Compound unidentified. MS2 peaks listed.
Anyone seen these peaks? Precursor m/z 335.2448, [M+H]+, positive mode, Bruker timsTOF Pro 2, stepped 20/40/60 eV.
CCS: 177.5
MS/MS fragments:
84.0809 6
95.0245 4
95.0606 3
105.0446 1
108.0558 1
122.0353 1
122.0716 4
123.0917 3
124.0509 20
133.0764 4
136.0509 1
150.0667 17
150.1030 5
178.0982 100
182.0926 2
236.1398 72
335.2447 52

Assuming [M+H]+, subtracting the adduct gives 335.2448 - 1.0073 = 334.2375 Da for the neutral.
Considering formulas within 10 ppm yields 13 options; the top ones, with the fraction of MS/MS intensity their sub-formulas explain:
C11H30N10S -0.1 ppm, 35%
C18H30N4O2 +1.9 ppm, 100%
C13H31ClN8 +4.5 ppm, 91%
C14H26N10 +10.0 ppm, 11%
Most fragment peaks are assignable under C18H30N4O2, so it is kept (+1.9 ppm, RDBE 6).
Breaking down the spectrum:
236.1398 C12H18N3O2+, loss of C6H13N
178.0982 C9H12N3O+, loss of C9H19NO
150.1030 C8H12N3+, loss of C10H19NO2
150.0667 C7H8N3O+, loss of C11H23NO
133.0764 C8H9N2+, loss of C10H22N2O2
124.0509 C5H6N3O+, loss of C13H25NO
122.0716 C6H8N3+, loss of C12H23NO2
95.0245 C4H3N2O+, loss of C14H28N2O
84.0809 C5H10N+, loss of C13H21N3O2; tetrahydropyridinium (piperidine type)
Annotation: OCCCOc1cncc(N2CCCC(N3CCCCCC3)C2)n1, C18H30N4O2
